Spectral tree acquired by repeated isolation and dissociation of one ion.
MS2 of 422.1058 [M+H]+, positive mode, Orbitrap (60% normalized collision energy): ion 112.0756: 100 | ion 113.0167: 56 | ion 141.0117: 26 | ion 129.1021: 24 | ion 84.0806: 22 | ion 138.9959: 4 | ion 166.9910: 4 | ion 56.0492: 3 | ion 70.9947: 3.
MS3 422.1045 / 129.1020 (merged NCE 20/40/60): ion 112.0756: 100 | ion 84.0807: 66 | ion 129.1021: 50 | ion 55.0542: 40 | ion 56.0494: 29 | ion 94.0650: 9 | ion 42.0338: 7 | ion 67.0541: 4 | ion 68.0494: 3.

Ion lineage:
C18H21ClN5O3S+, minus C12H8ClN3O2S gives C6H13N2O+
1. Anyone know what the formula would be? C18H20ClN5O3S
2. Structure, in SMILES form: NC(=O)C1CCN(C(=O)Cc2csc(NC(=O)Nc3ccc(Cl)cc3)n2)CC1
3. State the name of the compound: 1-[2-(2-{[(4-CHLOROPHENYL)CARBAMOYL]AMINO}-1,3-THIAZOL-4-YL)ACETYL]PIPERIDINE-4-CARBOXAMIDE
